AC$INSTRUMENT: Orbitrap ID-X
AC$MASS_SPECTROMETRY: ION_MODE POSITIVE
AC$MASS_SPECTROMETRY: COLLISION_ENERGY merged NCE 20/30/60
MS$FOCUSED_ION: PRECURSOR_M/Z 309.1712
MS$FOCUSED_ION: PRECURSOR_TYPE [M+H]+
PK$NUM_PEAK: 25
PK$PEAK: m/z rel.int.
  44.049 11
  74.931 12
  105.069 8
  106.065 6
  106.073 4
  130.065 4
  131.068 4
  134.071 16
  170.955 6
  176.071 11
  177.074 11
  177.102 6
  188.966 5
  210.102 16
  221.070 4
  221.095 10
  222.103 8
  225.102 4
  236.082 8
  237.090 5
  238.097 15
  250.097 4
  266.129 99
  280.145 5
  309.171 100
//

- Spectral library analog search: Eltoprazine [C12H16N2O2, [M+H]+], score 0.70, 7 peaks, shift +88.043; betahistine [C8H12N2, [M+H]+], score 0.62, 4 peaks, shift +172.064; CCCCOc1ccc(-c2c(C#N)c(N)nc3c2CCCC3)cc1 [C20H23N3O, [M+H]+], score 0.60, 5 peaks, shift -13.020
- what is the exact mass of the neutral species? 308.1637
- Candidate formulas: C18H20N4O (+0.7 ppm), C14H25FO6 (+1.3 ppm), C10H24N6O3S (+2.8 ppm), C15H21FN4O2 (-3.0 ppm), C16H25N2O2P (-4.7 ppm); 11 CHNOPSFCl formulas within 5 ppm
- Assigned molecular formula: C18H20N4O
- Key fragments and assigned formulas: 266.129 C16H16N3O+; 238.097 C14H12N3O+; 210.102 C13H12N3+
- Functional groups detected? tertiary amine, nitrile, benzene ring, pyridine
- Tentative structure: O(CC)c1ccccc1-c1c(C#N)c(N)nc2c1CN(C)CC2
